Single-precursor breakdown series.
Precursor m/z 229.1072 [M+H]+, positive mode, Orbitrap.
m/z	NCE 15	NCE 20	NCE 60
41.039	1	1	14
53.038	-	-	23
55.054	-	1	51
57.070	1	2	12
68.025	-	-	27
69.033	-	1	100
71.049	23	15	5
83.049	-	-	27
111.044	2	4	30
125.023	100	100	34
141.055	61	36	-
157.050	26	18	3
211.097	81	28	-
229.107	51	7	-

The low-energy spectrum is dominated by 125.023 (C6H5O3+), the high-energy spectrum by 69.033 (C4H5O+).
{"fragments": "211.097 C11H15O4+; 157.050 C7H9O4+; 141.055 C7H9O3+; 125.023 C6H5O3+; 111.044 C6H7O2+; 83.049 C5H7O+; 71.049 C4H7O+; 69.033 C4H5O+", "formula": "C11H16O5", "smiles": "CCCC(O)C(O)c1cc(OC)cc(=O)o1", "name": "(1'S,2'R)-LL-P880gamma"}
